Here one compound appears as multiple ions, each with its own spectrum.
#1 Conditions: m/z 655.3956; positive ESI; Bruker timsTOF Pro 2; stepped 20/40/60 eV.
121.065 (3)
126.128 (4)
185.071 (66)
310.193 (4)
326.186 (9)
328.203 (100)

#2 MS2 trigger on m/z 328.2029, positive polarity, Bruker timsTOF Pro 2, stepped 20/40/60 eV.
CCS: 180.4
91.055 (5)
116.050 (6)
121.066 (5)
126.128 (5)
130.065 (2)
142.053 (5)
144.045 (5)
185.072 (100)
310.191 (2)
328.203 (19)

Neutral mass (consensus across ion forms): 327.1942 from 655.3956 as [2M+H]+; 327.1956 from 328.2029 as [M+H]+
1. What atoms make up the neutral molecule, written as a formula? C19H25N3O2
2. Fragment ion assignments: from the [M+H]+ precursor, 185.072 C11H9N2O+, 142.053 C9H6N2+, 126.128 C8H16N+, 121.066 C8H9O+
3. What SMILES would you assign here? Cn1cc(C(=O)N2CCC(O)CC(C)(C)C2)c(-c2ccccc2)n1
4. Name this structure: 6,6-dimethyl-1-(1-methyl-3-phenyl-1H-pyrazole-4-carbonyl)azepan-4-ol
